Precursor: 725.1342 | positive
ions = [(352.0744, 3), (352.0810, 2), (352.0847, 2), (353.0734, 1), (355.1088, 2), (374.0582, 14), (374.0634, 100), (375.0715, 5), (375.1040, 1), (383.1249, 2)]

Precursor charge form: [2M+Na]+. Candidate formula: C17H12F3NO4. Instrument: Bruker timsTOF Pro 2. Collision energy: 20 eV.
